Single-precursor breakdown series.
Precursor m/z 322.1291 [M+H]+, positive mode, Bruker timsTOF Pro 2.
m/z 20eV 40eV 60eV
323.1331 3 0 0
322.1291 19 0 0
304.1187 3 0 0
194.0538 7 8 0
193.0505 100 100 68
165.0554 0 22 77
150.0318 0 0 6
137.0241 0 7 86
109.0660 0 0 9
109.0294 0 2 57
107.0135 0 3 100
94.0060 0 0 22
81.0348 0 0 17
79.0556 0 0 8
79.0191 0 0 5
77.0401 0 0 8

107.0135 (C6H3O2+) becomes the base peak at high energy, while 193.0505 (C10H9O4+) holds that role at low energy.
Formula: C16H19NO6
Annotated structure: COc1cc(C(=O)N2CCCC(C(=O)O)C2)cc2c1OCCO2
